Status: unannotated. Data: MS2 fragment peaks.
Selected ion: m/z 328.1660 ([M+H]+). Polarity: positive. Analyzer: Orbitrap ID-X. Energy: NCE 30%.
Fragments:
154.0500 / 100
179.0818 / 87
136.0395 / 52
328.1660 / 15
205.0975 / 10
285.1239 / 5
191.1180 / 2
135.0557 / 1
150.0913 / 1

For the [M+H]+ case the neutral comes to 328.1660 - 1.0073 = 327.1587 Da.
Q: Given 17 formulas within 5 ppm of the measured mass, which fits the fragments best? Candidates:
C18H21N3O3 +1.3 ppm, 100%
C15H22FN3O4 -2.2 ppm, 98%
C16H26NO4P -3.7 ppm, 59%
C17H26ClNO3 -4.3 ppm, 59%
C12H22N7O2P +4.5 ppm, 59%
Fragment-based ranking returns C18H21N3O3; error = +1.3 ppm, RDBE = 10.
My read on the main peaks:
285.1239 C16H17N2O3+, loss of C2H5N
205.0975 C11H13N2O2+, loss of C7H9NO
179.0818 C9H11N2O2+, loss of C9H11NO
136.0395 C7H6NO2+, loss of C11H16N2O
Cleaved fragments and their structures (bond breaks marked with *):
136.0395 *C(=O)c1cccn(C)c1=O
The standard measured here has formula C18H21N3O3 and structure COc1ccccc1N1CCN(C(=O)c2cccn(C)c2=O)CC1.
